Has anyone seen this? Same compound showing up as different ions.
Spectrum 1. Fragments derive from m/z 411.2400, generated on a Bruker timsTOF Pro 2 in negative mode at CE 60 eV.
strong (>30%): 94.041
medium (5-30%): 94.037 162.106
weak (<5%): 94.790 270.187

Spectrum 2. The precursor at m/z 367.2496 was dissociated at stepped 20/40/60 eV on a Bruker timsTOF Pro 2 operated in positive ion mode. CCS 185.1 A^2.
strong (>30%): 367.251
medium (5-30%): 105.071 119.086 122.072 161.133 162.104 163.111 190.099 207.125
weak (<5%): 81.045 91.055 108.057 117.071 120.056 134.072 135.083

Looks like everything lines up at 366.2418 from 411.2400 as [M+HCOO]-; 366.2423 from 367.2496 as [M+H]+ neutral.
{"formula": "C22H30N4O", "fragments": "from the [M+HCOO]- precursor, 270.187 C18H24NO-; 162.106 C9H12N3-; 94.041 C4H4N3-", "smiles": "Cc1cccc(C(NC(=O)C2CCN(c3cnccn3)CC2)C(C)(C)C)c1"}
